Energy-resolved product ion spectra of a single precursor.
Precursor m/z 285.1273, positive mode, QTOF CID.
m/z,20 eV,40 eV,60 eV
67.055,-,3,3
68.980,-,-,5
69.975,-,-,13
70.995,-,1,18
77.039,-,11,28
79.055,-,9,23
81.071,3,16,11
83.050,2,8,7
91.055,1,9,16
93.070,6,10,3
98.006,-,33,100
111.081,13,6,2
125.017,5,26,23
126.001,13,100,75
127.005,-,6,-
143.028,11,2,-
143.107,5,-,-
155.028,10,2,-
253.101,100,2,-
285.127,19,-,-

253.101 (C12H17N2O2S+) dominates at low energy and 98.006 (C4H4NS+) at high energy.
adduct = [M+H]+
formula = C13H20N2O3S
smiles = COCC(NC(=O)c1cc(C)sn1)C1CCOCC1
name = N-[2-methoxy-1-(oxan-4-yl)ethyl]-5-methyl-1,2-thiazole-3-carboxamide
